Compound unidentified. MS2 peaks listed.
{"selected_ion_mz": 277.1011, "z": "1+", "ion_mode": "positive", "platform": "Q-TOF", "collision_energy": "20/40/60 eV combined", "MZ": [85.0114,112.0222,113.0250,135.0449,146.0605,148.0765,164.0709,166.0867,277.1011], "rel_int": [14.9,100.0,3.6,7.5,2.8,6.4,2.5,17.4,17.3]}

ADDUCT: [M+H]+
FORMULA: C14H16N2O2S
SMILES: c1(C)ncsc1CN(C)Cc1ccccc1C(=O)O
